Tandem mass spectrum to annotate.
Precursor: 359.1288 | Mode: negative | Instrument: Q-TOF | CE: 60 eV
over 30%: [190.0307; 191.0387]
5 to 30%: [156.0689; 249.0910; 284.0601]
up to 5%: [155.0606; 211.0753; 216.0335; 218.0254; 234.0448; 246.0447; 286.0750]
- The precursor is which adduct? [M-H]-
- Computed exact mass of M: 360.1353
- The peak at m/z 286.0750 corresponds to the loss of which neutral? C3H7NO
- Formula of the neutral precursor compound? C18H21ClN4O2
- Substructures: amide; tertiary amine; benzene ring; morpholine; pyrrolidine; imidazole; aryl chloride
- What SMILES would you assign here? Cc1[nH]c(-c2cccc(Cl)c2)nc1C(=O)N1CC2OCCN(C)C2C1
- Common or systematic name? 4-[(4aS,7aR)-4-methyl-octahydropyrrolo[3,4-b][1,4]oxazine-6-carbonyl]-2-(3-chlorophenyl)-5-methyl-1H-imidazole
